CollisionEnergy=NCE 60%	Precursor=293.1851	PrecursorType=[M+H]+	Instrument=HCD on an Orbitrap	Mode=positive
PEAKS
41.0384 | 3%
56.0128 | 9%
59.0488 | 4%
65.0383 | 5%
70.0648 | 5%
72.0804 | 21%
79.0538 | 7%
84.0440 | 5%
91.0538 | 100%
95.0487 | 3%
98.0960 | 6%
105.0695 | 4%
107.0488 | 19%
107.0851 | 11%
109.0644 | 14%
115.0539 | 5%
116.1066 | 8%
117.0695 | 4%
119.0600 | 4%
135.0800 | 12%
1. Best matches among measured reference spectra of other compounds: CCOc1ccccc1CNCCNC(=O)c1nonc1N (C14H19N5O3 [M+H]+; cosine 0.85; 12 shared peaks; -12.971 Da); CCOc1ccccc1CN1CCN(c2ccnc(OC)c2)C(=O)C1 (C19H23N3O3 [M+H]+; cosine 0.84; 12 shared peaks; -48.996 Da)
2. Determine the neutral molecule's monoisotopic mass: 292.1787
3. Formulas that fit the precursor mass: C11H25ClN6O (0.0 ppm), C14H26F2N2S (-2.2 ppm), C9H21FN8O2 (+2.3 ppm), C16H24N2O3 (-3.0 ppm), C16H27ClF2 (+3.0 ppm); 6 CHNOPSFCl formulas within 5 ppm
4. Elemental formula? C16H24N2O3
5. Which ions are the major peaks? 107.0488 C7H7O+, 91.0538 C7H7+, 72.0804 C4H10N+
6. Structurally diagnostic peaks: 91.0538 = benzyl/tropylium
7. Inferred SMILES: CCOc1ccccc1CNC(=O)N1CCCOC(C)C1
